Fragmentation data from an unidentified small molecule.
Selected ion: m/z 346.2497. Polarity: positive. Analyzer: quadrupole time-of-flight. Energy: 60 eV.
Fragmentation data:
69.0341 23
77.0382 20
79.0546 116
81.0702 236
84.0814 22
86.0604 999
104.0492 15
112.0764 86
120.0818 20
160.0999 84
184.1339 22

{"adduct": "[M+H]+", "precursor_ion": "C20H32N3O2+", "fragments": "160.0999 C10H12N2+; 112.0764 C6H10NO+; 86.0604 C4H8NO+; 81.0702 C6H9+; 79.0546 C6H7+", "formula": "C20H31N3O2", "groups": "amide, alcohol, tertiary amine, aniline nitrogen, benzene ring, piperazine", "smiles": "O=C(CCCN1CCN(c2ccccc2)CC1)NC1CCC(O)CC1"}
